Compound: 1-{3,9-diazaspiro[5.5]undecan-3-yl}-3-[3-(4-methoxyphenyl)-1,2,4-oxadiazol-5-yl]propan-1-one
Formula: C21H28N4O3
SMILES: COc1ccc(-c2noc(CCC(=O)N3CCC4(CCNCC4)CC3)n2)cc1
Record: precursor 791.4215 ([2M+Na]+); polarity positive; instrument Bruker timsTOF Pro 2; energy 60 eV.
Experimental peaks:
171.054; 225 = C8H8N2NaO+ / 237.161; 334 / 259.143; 330 / 407.205; 1000 = C21H28N4NaO3+
Ion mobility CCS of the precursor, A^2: 282.0
